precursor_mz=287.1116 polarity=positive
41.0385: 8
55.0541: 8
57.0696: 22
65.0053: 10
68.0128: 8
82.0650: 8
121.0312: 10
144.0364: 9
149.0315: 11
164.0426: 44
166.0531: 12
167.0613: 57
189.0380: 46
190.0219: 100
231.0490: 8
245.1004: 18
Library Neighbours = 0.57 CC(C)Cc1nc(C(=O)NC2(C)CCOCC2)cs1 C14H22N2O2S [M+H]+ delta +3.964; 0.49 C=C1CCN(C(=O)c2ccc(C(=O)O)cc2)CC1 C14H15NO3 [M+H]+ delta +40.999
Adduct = [M+H]+
Candidate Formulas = C8H19ClN4O5 (-0.3 ppm), C12H13F3N4O (+0.6 ppm), C14H19FO3S (+1.5 ppm), C12H21F3S2 (+2.3 ppm); 17 CHNOPSFCl formulas within 5 ppm
Formula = C12H13F3N4O
Groups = lactam, trifluoromethyl
Smiles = CCC(C)C1=NN(c2ccc(C(F)(F)F)nn2)C(=O)C1
Instrument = Orbitrap ID-X
Collision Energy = NCE 45
